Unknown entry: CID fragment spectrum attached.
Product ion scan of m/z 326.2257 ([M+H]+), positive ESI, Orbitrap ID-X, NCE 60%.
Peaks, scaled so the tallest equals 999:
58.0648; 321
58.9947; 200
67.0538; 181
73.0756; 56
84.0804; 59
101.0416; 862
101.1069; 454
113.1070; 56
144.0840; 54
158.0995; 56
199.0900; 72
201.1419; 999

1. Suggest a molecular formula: C17H31N3OS
2. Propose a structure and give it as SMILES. C1CN(C(=O)NC2CCCCC2)CCCN1C1CCSCC1
